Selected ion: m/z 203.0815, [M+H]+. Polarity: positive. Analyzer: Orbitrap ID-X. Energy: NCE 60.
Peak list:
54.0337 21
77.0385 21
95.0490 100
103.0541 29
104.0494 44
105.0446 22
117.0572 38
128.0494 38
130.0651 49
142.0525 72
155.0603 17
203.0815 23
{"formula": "C11H10N2O2", "smiles": "Cc1cn(-c2ccccc2)nc1C(=O)O", "name": "4-methyl-1-phenyl-1H-pyrazole-3-carboxylic acid"}
